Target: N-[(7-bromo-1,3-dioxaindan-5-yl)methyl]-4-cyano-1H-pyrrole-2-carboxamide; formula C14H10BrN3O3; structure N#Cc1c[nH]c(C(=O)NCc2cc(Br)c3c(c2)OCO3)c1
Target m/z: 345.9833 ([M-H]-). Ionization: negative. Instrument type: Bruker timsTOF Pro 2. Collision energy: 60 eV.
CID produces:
64.0206:0.025 C4H2N-
78.9193:0.811 Br-
90.0217:0.022
90.0236:0.069 C5H2N2-
91.0311:1.000 C5H3N2-
118.0308:0.061 C7H4NO-
120.0445:0.056 C7H6NO-
225.9491:0.029 C8H5BrNO2-
